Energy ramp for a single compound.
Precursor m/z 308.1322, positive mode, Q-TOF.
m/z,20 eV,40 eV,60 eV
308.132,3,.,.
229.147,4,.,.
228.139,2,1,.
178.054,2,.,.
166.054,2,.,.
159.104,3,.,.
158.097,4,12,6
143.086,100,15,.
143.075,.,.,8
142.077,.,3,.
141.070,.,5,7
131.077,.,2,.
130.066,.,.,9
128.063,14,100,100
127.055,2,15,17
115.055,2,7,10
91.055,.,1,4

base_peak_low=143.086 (C11H11+); base_peak_high=128.063 (C10H8+)
Q: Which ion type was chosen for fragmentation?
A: [M+H]+
Q: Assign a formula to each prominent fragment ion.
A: 158.097 C11H12N+, 143.086 C11H11+, 128.063 C10H8+, 127.055 C10H7+
Q: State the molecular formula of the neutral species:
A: C16H21NO3S
Q: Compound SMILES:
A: CC(C)(C(=O)N1Cc2ccccc2C2(CC2)C1)S(C)(=O)=O
